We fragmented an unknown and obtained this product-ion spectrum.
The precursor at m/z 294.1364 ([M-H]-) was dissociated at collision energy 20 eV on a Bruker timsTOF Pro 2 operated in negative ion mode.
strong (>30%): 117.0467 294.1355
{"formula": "C16H17N5O", "smiles": "c1cccn2c(C(=O)NCC3CCc4nccn4C3)cnc12"}
